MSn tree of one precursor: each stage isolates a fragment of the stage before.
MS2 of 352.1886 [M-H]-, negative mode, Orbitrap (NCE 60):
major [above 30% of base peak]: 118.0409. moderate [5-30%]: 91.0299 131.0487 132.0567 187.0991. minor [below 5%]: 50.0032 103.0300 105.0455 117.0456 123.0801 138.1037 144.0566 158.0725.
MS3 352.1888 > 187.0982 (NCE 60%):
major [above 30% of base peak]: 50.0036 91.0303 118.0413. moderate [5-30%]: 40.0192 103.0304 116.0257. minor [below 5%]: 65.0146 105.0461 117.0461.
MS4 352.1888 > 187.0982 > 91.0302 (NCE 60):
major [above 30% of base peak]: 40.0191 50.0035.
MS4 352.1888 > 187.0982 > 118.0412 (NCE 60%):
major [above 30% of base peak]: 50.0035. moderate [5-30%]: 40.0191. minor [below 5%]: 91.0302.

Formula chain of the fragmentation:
C18H22N7O- -(C8H11N3O)-> C10H11N4- -(C5H8N2)-> C5H3N2-
C18H22N7O- -(C8H11N3O)-> C10H11N4- -(C4H7N)-> C6H4N3-
1. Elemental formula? C18H23N7O
2. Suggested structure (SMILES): CCCc1cc(NC(=O)N2CCN(c3ccc(C#N)cn3)CC2)n(C)n1
